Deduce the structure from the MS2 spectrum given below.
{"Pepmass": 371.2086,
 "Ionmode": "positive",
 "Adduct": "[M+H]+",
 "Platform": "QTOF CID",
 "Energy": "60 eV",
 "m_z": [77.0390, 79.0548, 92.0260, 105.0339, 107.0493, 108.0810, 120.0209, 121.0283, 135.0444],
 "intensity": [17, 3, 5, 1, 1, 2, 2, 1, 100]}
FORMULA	C20H26N4O3
SMILES	COc1ccccc1-c1nc(C2CCN(C(C)C(=O)NC3CC3)CC2)no1
